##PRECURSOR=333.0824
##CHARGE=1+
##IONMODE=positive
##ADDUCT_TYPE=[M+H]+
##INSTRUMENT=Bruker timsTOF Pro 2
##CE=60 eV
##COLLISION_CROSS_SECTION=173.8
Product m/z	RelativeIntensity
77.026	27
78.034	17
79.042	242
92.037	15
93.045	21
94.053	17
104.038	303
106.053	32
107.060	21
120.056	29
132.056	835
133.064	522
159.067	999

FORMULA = C15H13FN4O2S
SMILES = Cc1ccc(S(=O)(=O)Nc2cnccc2-n2cccn2)cc1F
